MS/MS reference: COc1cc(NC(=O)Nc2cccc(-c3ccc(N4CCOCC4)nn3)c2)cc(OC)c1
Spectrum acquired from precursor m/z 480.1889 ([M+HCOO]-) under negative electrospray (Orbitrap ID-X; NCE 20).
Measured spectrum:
strong (>30%): 255.1245 152.0710 434.1832
